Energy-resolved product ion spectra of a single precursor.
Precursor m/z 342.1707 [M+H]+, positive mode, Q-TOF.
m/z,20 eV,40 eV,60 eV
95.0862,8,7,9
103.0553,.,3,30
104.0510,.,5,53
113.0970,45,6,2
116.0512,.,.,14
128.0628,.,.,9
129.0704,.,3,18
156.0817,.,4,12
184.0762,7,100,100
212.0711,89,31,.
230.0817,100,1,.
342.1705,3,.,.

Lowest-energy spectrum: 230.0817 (C13H12NO3+) on top. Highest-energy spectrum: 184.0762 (C12H10NO+) on top.
Fragments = 230.0817 C13H12NO3+; 212.0711 C13H10NO2+; 184.0762 C12H10NO+; 156.0817 C11H10N+; 116.0512 C8H6N+; 113.0970 C7H13O+
Formula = C20H23NO4
Name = 1-(oxan-4-yl)ethyl 5-cyclopropyl-2-phenyl-1,3-oxazole-4-carboxylate
Smiles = CC(OC(=O)c1nc(-c2ccccc2)oc1C1CC1)C1CCOCC1
